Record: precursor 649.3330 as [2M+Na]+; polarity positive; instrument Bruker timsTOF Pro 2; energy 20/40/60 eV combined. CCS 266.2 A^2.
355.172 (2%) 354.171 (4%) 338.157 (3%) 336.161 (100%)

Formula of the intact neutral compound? C16H27NO3S
Determine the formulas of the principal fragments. 336.161 C16H27NNaO3S+
Sum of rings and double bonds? 4
